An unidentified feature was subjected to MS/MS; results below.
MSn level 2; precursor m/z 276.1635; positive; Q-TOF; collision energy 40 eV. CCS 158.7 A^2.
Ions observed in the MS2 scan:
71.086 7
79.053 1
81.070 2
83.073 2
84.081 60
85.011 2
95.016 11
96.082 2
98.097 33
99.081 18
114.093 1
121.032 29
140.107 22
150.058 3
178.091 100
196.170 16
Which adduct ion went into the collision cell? [M+H]+
Which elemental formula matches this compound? C13H25NO3S
Which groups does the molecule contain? amide
Structure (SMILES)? CC(CS(C)(=O)=O)N(C(=O)CC(C)(C)C)C1CC1
